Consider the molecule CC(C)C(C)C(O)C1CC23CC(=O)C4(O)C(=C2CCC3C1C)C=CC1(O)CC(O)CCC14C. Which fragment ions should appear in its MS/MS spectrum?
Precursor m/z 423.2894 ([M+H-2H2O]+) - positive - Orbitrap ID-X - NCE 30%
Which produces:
MZ | Height | Annotation
:-: | :-: | :-:
423.290 | 427 | C28H39O3+
405.280 | 999 | C28H37O2+
219.175 | 527 | C15H23O+
191.107 | 413 | C12H15O2+
189.091 | 214 | C12H13O2+
163.112 | 204 | C11H15O+
135.080 | 309 | C9H11O+
71.085 | 312 | C5H11+
